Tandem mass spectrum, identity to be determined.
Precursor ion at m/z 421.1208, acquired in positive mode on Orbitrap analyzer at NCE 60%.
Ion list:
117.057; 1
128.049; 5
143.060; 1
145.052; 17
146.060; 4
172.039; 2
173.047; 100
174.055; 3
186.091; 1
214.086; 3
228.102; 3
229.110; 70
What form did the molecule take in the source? [M+H]+. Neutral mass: 420.1144. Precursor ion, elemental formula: C23H21N2O4S+. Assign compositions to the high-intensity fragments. 229.110 C14H15NO2+, 173.047 C10H7NO2+, 146.060 C9H8NO+, 145.052 C9H7NO+, 128.049 C9H6N+. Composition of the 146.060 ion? C9H8NO+. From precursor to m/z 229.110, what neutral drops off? C9H6NO2S. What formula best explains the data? C23H20N2O4S. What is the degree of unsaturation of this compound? 15. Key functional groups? ketone; aniline nitrogen; sulfonamide; benzene ring; pyridine; furan. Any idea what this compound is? N-(7,7-dimethyl-9-oxo-6,7,8,9-tetrahydrodibenzo[b,d]furan-2-yl)-8-quinolinesulfonamide. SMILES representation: CC1(C)CC(=O)c2c(oc3ccc(NS(=O)(=O)c4cccc5cccnc45)cc23)C1.
